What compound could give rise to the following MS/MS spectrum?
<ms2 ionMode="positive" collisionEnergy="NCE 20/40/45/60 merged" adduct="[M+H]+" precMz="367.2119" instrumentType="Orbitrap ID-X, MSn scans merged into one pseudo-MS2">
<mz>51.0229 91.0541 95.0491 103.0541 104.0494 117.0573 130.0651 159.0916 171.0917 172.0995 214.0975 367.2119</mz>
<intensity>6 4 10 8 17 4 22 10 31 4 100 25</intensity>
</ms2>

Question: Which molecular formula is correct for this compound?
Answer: C21H26N4O2
Question: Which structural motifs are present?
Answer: methoxy; urea; benzene ring; pyrrolidine; imidazole
Question: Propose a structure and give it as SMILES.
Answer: N1(C(=O)NCc2cnc(C)n2-c2ccccc2)CC2CC3CC2C1C3OC
